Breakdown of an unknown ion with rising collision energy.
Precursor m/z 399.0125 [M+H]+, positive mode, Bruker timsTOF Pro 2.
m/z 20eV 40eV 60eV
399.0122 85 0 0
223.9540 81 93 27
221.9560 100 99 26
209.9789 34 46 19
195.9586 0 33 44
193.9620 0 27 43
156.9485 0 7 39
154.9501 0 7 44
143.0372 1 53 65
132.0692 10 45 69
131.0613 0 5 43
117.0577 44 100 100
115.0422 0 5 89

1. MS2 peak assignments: 154.9501 C6H4Br+
2. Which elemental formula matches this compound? C14H15BrN4O3S
3. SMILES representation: CC1(NC(=O)c2cn(-c3cccc(Br)c3)nn2)CCS(=O)(=O)C1
4. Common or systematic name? 1-(3-bromophenyl)-N-(3-methyl-1,1-dioxo-1lambda6-thiolan-3-yl)-1H-1,2,3-triazole-4-carboxamide
